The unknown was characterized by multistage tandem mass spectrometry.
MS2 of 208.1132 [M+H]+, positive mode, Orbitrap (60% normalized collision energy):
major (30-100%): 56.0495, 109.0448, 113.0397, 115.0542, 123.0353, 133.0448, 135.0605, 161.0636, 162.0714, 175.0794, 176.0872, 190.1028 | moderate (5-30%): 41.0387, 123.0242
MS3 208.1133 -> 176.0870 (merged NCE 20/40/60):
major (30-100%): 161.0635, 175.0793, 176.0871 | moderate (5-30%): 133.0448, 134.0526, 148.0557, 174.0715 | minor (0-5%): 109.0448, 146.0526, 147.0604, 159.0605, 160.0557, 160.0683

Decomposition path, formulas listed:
C12H15FNO+ -(CH4O)-> C11H11FN+
Q: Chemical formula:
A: C12H14FNO
Q: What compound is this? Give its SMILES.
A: CCC(=NO)C(C)=Cc1ccc(F)cc1
